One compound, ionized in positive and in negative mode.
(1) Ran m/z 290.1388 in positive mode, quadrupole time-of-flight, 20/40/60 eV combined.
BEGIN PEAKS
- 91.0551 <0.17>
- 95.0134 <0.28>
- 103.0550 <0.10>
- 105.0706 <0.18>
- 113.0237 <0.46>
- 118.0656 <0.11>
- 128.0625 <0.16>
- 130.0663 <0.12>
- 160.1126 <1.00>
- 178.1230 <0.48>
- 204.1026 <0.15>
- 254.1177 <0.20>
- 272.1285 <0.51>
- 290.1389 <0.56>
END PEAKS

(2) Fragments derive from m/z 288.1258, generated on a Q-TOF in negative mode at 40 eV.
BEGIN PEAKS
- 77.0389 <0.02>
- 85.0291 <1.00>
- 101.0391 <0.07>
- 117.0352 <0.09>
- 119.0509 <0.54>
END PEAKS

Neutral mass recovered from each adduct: 289.1315 from 290.1388 as [M+H]+, 289.1331 from 288.1258 as [M-H]-.
{"formula": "C16H19NO4", "fragments": "from the [M-H]- precursor, 119.0509 C8H7O-, 117.0352 C8H5O-, 101.0391 C8H5-, 85.0291 C4H5O2-", "smiles": "CC1CN(C(=O)C2(C(=O)O)CC2)CC(c2ccccc2)O1", "name": "1-(2-methyl-6-phenylmorpholine-4-carbonyl)cyclopropane-1-carboxylic acid"}
